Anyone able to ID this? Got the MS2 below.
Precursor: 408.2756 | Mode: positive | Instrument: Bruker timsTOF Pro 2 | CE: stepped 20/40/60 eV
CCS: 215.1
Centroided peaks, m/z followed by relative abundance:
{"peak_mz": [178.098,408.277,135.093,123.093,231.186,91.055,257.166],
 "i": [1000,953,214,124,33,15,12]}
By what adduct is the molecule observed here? [M+H]+. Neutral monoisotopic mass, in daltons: 407.2685. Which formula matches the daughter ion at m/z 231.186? C15H23N2+. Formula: C24H33N5O. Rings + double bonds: 11. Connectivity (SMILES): O=C(NCc1cnc2n1CCCC2)N1CCC2(CCN(Cc3ccccc3)CC2)C1.
